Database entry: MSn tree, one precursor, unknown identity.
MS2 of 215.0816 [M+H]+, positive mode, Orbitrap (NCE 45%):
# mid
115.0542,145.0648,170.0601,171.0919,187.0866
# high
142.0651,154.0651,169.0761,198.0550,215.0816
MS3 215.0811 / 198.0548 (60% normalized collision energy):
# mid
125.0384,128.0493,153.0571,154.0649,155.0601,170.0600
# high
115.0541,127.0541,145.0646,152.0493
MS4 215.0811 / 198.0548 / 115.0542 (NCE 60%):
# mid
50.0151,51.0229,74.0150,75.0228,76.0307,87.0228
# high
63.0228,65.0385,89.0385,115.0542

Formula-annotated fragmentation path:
C12H11N2O2+, minus H3N gives C12H8NO2+
Predicted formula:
C12H10N2O2
Molecular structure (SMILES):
OC(=O)c1cnc(N)c(-c2ccccc2)c1
